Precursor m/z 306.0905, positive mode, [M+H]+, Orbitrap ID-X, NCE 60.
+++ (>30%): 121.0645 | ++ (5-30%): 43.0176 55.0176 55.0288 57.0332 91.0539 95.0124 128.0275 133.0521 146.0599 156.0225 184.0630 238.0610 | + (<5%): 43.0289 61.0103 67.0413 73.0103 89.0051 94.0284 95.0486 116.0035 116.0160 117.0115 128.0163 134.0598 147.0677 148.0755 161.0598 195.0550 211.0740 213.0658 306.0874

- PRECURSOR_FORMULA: C14H16N3O3S+
- Write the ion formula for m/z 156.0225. C5H6N3OS+
- Which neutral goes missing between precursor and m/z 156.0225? C9H10O2
- Are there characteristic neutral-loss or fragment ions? 121.0645 = methoxybenzyl, 91.0539 = benzyl/tropylium
- Elemental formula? C14H15N3O3S
- Total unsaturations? 9
- Does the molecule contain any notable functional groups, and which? ketone, methoxy, thioether, benzene ring
- Can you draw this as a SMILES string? COc1ccc(Cc2n[nH]c(SCC(C)=O)nc2=O)cc1
